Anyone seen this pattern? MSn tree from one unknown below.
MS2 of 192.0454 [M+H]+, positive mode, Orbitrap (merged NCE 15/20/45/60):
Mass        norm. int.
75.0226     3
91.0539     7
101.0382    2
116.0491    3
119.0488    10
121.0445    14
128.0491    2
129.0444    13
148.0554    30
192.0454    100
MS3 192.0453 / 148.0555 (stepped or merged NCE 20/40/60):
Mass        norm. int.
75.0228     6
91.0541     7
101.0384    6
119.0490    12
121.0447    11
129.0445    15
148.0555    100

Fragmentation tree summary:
C10H7FNO2+, minus CO2 gives C9H7FN+
Question: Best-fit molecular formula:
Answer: C10H6FNO2
Question: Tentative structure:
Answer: O=C(O)c1c(F)ccc2ccncc12
